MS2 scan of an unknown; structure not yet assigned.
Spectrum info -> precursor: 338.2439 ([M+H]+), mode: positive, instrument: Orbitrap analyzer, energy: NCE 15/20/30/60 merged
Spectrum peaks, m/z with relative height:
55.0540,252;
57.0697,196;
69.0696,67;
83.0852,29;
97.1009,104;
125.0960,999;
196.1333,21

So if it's [M+H]+, the molecule itself is 338.2439 - 1.0073 = 337.2366 Da.
5 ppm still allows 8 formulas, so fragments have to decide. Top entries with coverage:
C18H31N3O3 +0.2 ppm, 100%
C11H31N9OS -1.8 ppm, 100%
C12H32N7O2P +3.3 ppm, 99%
Coverage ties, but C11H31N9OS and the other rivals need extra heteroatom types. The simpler C18H31N3O3 is right (+0.2 ppm; RDBE 5).
Proposed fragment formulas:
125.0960 C8H13O+, loss of C10H19N3O2
97.1009 C7H13+, loss of C11H19N3O3
69.0696 C5H9+, loss of C13H23N3O3
57.0697 C4H9+, loss of C14H23N3O3; butyl cation
55.0540 C4H7+, loss of C14H25N3O3
Cleaved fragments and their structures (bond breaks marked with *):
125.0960 *C(=O)C1C(C)(C)C1(C)C
97.1009 *C1C(C)(C)C1(C)C
57.0697 *CC(C)C
55.0540 *CC(C)C
Identified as CC(C)COC(C)c1noc(CN(C)C(=O)C2C(C)(C)C2(C)C)n1 (molecular formula C18H31N3O3).
